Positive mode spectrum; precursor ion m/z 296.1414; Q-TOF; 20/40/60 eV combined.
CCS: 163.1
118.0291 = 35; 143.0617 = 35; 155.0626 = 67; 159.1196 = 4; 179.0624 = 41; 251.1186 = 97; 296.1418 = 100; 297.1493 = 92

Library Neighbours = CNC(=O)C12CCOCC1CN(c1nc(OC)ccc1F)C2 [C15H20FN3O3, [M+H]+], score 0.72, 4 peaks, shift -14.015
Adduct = [M+H]+
Formula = C14H18FN3O3
Precursor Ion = C14H19FN3O3+
Fragments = 251.1186 C13H16FN2O2+, 179.0624 C9H8FN2O+, 155.0626 C7H8FN2O+
Smiles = COc1ccc(F)c(N2CC3COCCC3(C(N)=O)C2)n1
